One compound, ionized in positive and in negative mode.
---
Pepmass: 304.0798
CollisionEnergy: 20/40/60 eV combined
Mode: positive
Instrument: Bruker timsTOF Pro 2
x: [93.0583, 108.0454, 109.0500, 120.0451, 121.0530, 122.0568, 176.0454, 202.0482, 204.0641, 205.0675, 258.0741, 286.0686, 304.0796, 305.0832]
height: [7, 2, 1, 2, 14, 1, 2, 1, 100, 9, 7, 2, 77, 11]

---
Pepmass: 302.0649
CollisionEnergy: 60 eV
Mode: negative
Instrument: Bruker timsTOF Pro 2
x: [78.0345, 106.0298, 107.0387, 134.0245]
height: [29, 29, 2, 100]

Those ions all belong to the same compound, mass 303.0725 from 304.0798 as [M+H]+, 303.0722 from 302.0649 as [M-H]-.
{"formula": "C13H12F3NO4", "fragments": "from the [M-H]- precursor, 134.0245 C7H4NO2-, 106.0298 C6H4NO-, 78.0345 C5H4N-", "smiles": "O=C(O)C1CC(=O)N(c2ccc(OCC(F)(F)F)cc2)C1"}
